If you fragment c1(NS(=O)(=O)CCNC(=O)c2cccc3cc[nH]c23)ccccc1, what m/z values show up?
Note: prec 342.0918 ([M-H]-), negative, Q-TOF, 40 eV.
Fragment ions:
m/z интенсивность
182.0279 0.36
170.0275 0.03
159.0567 0.53
156.0126 0.08
155.0046 0.04
141.0457 0.34
116.0511 0.07
114.0355 0.03
92.0512 1.00
91.0433 0.03
Ion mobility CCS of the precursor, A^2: 176.4
